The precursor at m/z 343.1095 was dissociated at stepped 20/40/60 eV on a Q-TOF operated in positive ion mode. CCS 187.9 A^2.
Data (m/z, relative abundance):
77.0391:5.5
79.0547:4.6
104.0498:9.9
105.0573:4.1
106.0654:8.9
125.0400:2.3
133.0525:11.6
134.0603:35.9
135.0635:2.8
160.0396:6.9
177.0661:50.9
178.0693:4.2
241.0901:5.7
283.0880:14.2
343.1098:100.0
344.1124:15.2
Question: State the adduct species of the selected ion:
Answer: [M+H]+
Question: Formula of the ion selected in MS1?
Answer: C18H16FN2O4+
Question: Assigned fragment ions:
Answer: 283.0880 C16H12FN2O2+; 177.0661 C9H9N2O2+; 134.0603 C8H8NO+; 133.0525 C8H7NO+; 104.0498 C7H6N+
Question: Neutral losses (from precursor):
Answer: C2H4O2 (acetic acid) to 283.0880
Question: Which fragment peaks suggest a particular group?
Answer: 77.0391 = phenyl
Question: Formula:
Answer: C18H15FN2O4
Question: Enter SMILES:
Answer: Cc1ccc2oc(C(=O)NC(CC(=O)O)c3ccc(F)cc3)cc2n1
